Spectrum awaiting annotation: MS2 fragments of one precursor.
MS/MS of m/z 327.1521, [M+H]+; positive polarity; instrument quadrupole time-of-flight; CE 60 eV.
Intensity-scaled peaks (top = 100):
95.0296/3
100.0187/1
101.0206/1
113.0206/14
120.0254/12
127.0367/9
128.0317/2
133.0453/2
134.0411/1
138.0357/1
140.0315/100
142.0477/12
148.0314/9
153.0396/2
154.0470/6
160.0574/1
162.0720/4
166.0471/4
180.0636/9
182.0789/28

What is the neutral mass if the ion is [M+H]+? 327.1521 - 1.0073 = 326.1448 Da.
Of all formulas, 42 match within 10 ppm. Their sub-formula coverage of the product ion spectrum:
C11H26N4O3S2 +0.6 ppm, 97%
C13H21F3N2O4 -1.6 ppm, 93%
C16H20F2N2O3 +1.9 ppm, 100%
C14H17F3N6 -5.7 ppm, 99%
C11H18F4N6O -9.2 ppm, 98%
Result: C16H20F2N2O3 explains the most MS/MS signal at +1.9 ppm, RDBE 7.
What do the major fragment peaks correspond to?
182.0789 C10H10F2N+, loss of C6H11NO3
180.0636 C10H8F2N+, loss of C6H13NO3
154.0470 C8H6F2N+, loss of C8H15NO3
142.0477 C7H6F2N+, loss of C9H15NO3
140.0315 C7H4F2N+, loss of C9H17NO3
127.0367 C7H5F2+, loss of C9H16N2O3
113.0206 C6H3F2+, loss of C10H18N2O3
The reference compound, OC(=O)C(C)(C)CC(=O)NC1CCN(c2ccc(F)cc2F)C1, has the formula C16H20F2N2O3.
Without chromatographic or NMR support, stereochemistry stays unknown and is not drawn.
